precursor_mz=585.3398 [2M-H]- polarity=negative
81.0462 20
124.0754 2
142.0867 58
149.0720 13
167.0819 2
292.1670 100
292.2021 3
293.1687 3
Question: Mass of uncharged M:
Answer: 293.1739
Question: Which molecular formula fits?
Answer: C15H23N3O3
Question: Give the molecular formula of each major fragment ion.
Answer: 292.1670 C15H22N3O3-; 149.0720 C8H9N2O-; 142.0867 C7H12NO2-; 81.0462 C4H5N2-
Question: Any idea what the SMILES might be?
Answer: Cc1nccn1CCCC(=O)NC1CCC(C(=O)O)CC1
Question: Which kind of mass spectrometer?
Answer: Bruker timsTOF Pro 2
Question: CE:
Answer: 60 eV
Question: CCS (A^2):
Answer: 252.3
